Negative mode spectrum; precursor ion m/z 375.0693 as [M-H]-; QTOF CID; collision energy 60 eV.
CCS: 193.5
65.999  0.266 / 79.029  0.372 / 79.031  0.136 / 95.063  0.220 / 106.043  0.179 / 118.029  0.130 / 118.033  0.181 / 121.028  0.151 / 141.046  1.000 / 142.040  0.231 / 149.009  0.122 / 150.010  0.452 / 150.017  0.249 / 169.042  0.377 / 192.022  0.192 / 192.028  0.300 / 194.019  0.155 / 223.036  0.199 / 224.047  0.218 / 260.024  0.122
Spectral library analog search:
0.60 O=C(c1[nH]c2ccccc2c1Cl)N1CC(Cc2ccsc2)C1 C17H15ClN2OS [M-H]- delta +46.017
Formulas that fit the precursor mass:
C17H17ClN4O2S (+1.3 ppm), C16H19Cl2F5 (-4.8 ppm), C12H9FN10O4 (-7.0 ppm), C17H13F5O4 (+8.4 ppm); 169 CHNOPSFCl formulas within 10 ppm
Molecular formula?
C17H17ClN4O2S
Determine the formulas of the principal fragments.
192.022 C10H7ClNO-, 79.029 C4H3N2-
The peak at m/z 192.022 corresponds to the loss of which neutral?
C7H9N3OS
Write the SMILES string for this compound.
s1c(CCCC)nnc1NC(=O)c1c(-c2ccccc2Cl)noc1C
